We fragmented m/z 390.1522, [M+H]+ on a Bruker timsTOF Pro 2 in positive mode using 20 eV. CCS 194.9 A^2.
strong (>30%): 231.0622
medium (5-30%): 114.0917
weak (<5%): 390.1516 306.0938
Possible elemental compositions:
C21H21F2NO4 (+2.7 ppm), C15H32ClNO4S2 (-3.1 ppm), C15H23N3O9 (+3.8 ppm), C14H30ClFN3O2PS (-5.1 ppm), C13H20F5N5O3 (-9.5 ppm); 109 CHNOPSFCl formulas within 10 ppm
Neutral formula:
C21H21F2NO4
Fragment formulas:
306.0938 C16H14F2NO3+, 231.0622 C14H9F2O+, 114.0917 C6H12NO+
Which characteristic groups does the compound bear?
carboxylic acid, amide, benzene ring, aryl fluoride
Structural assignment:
Fc1cc(C(=O)N(CC(=O)O)C2CCOCC2)ccc1-c1ccc(F)cc1C
